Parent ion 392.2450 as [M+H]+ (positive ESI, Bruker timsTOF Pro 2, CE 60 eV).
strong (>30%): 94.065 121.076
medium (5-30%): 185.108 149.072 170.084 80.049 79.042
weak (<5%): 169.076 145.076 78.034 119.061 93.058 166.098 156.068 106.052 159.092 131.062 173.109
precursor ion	C23H30N5O+
formula	C23H29N5O
smiles	CC(C)n1c(C2CCCN(C(=O)c3ccnc(N(C)C)c3)C2)nc2ccccc21
